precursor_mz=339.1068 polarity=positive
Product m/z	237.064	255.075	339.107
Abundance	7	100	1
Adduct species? [M+H]+. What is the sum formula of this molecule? C15H13F3N4O2. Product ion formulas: 255.075 C12H10F3N2O+, 237.064 C12H8F3N2+. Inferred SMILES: Cc1nnc(C2CC(O)CN2c2ccc(C(F)(F)F)cc2C#N)o1. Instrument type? Bruker timsTOF Pro 2. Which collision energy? 20 eV. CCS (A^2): 239.7.
